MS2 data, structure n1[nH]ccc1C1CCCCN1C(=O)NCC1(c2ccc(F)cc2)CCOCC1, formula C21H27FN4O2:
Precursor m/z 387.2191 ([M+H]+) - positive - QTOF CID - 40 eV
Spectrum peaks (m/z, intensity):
above 30% of base peak:
135.0923, 152.1189
5-30%:
178.0977 [C9H12N3O+]
below 5%:
81.0451 [C4H5N2+], 83.0609 [C4H7N2+], 107.0607 [C6H7N2+], 123.0924, 133.0761 [C8H9N2+], 161.0714 [C9H9N2O+]
CCS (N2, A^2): 187.2
